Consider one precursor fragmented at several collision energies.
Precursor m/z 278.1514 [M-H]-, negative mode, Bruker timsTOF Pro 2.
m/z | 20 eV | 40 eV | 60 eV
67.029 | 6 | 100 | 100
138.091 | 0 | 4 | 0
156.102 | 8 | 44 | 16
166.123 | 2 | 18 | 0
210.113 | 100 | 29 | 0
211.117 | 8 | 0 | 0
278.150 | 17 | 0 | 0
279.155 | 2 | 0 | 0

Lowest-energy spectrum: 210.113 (C11H16NO3-) on top. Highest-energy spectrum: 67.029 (C3H3N2-) on top.
1. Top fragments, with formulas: 210.113 C11H16NO3-, 166.123 C10H16NO-, 156.102 C8H14NO2-, 67.029 C3H3N2-
2. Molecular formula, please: C14H21N3O3
3. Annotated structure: C1CCN(C(=O)CCn2ccnc2)CC1CCC(=O)O
